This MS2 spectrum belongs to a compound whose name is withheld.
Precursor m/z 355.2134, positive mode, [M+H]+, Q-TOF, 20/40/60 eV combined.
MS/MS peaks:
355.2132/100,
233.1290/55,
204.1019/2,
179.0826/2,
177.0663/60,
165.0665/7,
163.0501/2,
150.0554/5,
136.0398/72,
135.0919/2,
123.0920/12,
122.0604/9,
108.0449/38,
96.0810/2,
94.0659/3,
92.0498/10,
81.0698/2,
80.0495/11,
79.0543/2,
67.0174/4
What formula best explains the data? C20H26N4O2
Proposed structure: Cc1cc(C(=O)N2CCCC(N(C)Cc3ccccn3)CC2)cc(O)n1
